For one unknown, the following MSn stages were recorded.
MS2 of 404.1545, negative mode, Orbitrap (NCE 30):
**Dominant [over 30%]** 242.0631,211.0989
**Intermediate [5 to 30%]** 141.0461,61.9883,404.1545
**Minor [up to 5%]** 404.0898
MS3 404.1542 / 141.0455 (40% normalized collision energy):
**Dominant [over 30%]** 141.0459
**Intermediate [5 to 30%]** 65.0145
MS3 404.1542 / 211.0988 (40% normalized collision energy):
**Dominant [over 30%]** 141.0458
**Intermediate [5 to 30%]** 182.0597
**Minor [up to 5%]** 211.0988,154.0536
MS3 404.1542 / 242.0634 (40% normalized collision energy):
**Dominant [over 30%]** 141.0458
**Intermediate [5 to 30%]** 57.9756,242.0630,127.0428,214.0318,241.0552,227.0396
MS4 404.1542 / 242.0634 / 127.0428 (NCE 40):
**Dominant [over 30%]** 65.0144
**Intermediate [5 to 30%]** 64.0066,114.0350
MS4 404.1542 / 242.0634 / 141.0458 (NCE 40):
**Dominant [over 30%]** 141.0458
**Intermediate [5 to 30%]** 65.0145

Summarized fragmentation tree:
C22H22N5OS-, minus C10H11NOS gives C12H11N4-
How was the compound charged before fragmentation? [M-H]-
Proposed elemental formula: C22H23N5OS
Top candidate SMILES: CCn1c(SCC(=O)NCCc2ccccc2)nnc1-c1c[nH]c2ccccc12
